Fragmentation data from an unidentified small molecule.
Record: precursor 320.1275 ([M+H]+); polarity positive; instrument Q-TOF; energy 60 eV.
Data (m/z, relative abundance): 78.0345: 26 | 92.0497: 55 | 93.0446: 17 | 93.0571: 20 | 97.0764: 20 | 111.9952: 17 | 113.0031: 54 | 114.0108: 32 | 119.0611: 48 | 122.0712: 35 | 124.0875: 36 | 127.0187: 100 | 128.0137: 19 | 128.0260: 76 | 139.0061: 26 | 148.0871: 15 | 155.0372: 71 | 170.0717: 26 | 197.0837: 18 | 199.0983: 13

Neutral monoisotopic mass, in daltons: 319.1200. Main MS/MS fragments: 155.0372 C7H8ClN2+; 124.0875 C6H10N3+; 122.0712 C6H8N3+; 119.0611 C7H7N2+; 114.0108 C5H5ClN+. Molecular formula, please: C15H18ClN5O. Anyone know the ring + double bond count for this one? 9. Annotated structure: CN(C)c1nccc(C2CN(c3ccncc3Cl)CCO2)n1.
